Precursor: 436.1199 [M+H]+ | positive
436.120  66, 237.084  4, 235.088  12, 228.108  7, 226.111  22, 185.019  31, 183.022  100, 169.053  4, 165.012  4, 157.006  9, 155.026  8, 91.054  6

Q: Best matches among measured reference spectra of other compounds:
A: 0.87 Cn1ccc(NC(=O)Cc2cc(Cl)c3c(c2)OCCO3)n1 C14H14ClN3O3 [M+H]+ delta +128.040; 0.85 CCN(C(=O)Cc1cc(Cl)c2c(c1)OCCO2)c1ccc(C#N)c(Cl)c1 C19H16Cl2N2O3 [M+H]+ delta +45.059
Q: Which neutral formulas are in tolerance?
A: C21H23Cl2N3O3 (+2.2 ppm), C13H23F6NO6S (-5.5 ppm), C17H24ClF5NO2P (-6.2 ppm), C16H19F2N3O9 (+8.5 ppm); 234 CHNOPSFCl formulas within 10 ppm
Q: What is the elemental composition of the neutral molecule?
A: C21H23Cl2N3O3
Q: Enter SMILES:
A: CN1CCN(c2ccc(Cl)cc2NC(=O)Cc2cc(Cl)c3c(c2)OCCO3)CC1
Q: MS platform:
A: Bruker timsTOF Pro 2
Q: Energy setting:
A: 20/40/60 eV combined
Q: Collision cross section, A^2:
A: 202.1
